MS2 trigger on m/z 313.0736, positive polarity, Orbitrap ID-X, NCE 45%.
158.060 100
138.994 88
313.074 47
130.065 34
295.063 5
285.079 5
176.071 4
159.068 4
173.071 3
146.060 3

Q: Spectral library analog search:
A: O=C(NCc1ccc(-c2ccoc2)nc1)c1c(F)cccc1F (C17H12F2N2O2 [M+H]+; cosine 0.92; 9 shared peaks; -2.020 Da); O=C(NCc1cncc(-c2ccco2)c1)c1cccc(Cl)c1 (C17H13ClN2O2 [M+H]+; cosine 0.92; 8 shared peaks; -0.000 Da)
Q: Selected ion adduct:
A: [M+H]+
Q: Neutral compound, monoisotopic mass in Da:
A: 312.0666
Q: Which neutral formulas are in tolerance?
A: C17H13ClN2O2 (-0.7 ppm), C9H15Cl2FN6O (-1.7 ppm), C10H18ClF4O2P (-1.9 ppm), C15H17FO2S2 (+3.0 ppm), C11H13F4N2O2P (+4.0 ppm); 32 CHNOPSFCl formulas within 5 ppm
Q: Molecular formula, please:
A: C17H13ClN2O2
Q: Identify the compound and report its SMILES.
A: O=C(NCc1ccc(-c2ccco2)nc1)c1ccccc1Cl
